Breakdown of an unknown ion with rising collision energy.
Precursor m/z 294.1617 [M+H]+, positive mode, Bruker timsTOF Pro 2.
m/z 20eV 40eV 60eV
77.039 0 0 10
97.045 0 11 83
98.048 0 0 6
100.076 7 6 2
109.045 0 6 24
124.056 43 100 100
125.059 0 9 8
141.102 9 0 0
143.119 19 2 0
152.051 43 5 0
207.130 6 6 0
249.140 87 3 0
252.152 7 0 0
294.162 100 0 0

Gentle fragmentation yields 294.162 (C15H21FN3O2+) as the main ion, while stronger fragmentation makes 124.056 (C7H7FN+) the main ion.
1. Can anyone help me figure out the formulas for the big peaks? 249.140 C14H18FN2O+; 152.051 C8H7FNO+; 143.119 C7H15N2O+; 124.056 C7H7FN+; 109.045 C7H6F+; 97.045 C6H6F+; 77.039 C6H5+
2. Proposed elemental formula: C15H20FN3O2
3. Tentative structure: CC(=O)N1CCCN(C(C(N)=O)c2ccc(F)cc2)CC1
